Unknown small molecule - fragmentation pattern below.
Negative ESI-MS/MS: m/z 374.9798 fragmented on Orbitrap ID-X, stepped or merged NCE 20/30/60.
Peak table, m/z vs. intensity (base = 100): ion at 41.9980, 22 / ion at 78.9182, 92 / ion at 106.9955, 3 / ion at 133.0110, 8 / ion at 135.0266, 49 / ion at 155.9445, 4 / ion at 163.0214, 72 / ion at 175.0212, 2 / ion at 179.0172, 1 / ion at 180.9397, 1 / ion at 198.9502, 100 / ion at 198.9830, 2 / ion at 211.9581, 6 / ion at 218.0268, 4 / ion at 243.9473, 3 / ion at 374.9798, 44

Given [M-H]-, one obtains M = 374.9798 + 1.0073 = 375.9871 Da.
Allowing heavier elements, C16H13BrN2O2S fits at -2.8 ppm (RDBE 11).
Here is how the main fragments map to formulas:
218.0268 C11H8NO2S-, loss of C5H4BrN
211.9581 C7H5BrN2O-, loss of C9H7OS
198.9502 C6H4BrN2O-, loss of C10H8OS
163.0214 C9H7OS-, loss of C7H5BrN2O
155.9445 C5H3BrN-, loss of C11H9NO2S
135.0266 C8H7S-, loss of C8H5BrN2O2
133.0110 C8H5S-, loss of C8H7BrN2O2
78.9182 Br-, loss of C16H12N2O2S; bromide
41.9980 CNO-, loss of C15H12BrNOS; cyanate
The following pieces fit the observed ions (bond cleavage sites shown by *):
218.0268 *C(=O)NCC(c1ccsc1)c1ccco1
211.9581 *CNC(=O)c1cncc(Br)c1
198.9502 *NC(=O)c1cncc(Br)c1
163.0214 *C(c1ccsc1)c1ccco1
Note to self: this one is O=C(NCC(c1ccsc1)c1ccco1)c1cncc(Br)c1, C16H13BrN2O2S.
